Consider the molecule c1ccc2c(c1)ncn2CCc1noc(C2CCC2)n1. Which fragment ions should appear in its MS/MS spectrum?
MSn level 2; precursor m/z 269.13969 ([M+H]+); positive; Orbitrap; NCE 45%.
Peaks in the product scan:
#Ion m/z;RA;Annotation
55.01784;10.7;
55.05423;3.3;C4H7+
119.06035;12.7;C7H7N2+
123.05525;6.9;C6H7N2O+
134.07127;9.9;
145.07605;3.8;C9H9N2+
170.07137;5.5;
172.08699;6.2;
187.09786;25.4;C10H11N4+
188.08193;8.0;
241.10851;100.0;C13H13N4O+
269.13989;5.1;C15H17N4O+
